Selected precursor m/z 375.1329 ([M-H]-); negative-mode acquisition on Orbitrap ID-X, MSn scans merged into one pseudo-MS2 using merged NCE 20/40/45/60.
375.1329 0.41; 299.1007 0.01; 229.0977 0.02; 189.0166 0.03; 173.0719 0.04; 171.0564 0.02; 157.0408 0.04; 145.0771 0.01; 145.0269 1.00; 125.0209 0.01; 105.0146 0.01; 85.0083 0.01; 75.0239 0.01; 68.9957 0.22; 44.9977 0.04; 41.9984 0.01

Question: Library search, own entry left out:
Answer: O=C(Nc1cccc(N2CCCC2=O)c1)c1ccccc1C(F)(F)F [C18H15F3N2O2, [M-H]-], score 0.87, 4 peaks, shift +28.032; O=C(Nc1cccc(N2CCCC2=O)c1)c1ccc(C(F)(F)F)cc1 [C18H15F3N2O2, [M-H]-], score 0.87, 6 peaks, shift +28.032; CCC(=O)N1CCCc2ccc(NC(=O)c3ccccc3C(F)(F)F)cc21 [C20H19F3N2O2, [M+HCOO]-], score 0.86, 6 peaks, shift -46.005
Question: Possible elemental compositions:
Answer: C14H27ClF2N2O3S (+0.7 ppm), C20H19F3N2O2 (+0.8 ppm), C12H22Cl2N10 (-1.1 ppm), C15H17FN8O3 (-1.6 ppm); 56 CHNOPSFCl formulas within 5 ppm
Question: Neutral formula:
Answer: C20H19F3N2O2
Question: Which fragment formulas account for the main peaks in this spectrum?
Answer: 173.0719 C10H9N2O-; 157.0408 C9H5N2O-; 145.0269 C7H4F3-; 68.9957 CF3-
Question: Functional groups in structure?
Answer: amide, lactam, benzene ring, trifluoromethyl
Question: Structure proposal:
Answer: Cc1cc(NC(=O)c2ccccc2C(F)(F)F)ccc1N1CCCCC1=O
